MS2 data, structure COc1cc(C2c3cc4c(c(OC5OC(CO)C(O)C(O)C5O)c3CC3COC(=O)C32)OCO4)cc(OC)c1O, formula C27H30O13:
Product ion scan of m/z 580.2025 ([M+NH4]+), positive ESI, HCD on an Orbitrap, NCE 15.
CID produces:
1) 247.0604, 100 C13H11O5+
2) 383.1131, 10 C21H19O7+
3) 401.1235, 20 C21H21O8+
4) 409.1134, 95 C19H21O10+
